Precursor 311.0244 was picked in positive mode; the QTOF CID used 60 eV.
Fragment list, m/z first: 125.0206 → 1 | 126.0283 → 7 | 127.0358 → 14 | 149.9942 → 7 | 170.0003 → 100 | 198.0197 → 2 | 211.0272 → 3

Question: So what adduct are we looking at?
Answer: [M+H]+
Question: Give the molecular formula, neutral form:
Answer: C12H8F2N4S2
Question: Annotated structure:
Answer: Fc1cccc(F)c1-c1csc(CSc2nnc[nH]2)n1
